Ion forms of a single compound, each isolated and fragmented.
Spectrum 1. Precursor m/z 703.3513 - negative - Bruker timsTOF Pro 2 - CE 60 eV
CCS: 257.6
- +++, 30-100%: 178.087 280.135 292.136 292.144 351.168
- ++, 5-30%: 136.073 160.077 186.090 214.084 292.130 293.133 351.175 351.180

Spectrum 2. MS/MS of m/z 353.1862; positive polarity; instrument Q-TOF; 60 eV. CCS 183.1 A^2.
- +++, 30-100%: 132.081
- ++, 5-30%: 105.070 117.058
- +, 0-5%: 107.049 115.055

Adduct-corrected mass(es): 352.1793 from 703.3513 as [2M-H]-; 352.1789 from 353.1862 as [M+H]+.
Formula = C21H24N2O3
Fragments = from the [M+H]+ precursor, 132.081 C9H10N+, 117.058 C8H7N+, 107.049 C7H7O+, 105.070 C8H9+
Smiles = CC(=O)N1CCc2ccccc2C1CC(=O)N(C)Cc1cccc(O)c1
